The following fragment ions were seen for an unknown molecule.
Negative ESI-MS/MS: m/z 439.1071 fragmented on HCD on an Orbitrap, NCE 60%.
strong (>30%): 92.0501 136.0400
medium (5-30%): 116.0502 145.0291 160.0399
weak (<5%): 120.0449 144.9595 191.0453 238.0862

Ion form [M+Cl]-; neutral M computed as 439.1071 - 34.9694 = 404.1377.
Of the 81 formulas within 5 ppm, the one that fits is C23H20N2O5 (+1.2 ppm, RDBE 15).
Fragment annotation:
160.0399 C9H6NO2-, loss of C14H14ClNO3
145.0291 C9H5O2-, loss of C14H15ClN2O3
136.0400 C7H6NO2-, loss of C16H14ClNO3
116.0502 C8H6N-, loss of C15H14ClNO5
92.0501 C6H6N-, loss of C17H14ClNO5
Substructure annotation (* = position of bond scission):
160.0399 *C(=O)C(*)NC(=O)c1ccccc1
145.0291 *C(=O)C(*)Cc1ccc(O)cc1
136.0400 *Nc1ccc(C(=O)O)cc1
92.0501 *Nc1ccc(*)cc1
What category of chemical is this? Amino acids, peptides, and analogues
The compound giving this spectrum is bentiromide, C23H20N2O5, SMILES O=C(O)c1ccc(NC(=O)C(Cc2ccc(O)cc2)NC(=O)c2ccccc2)cc1.
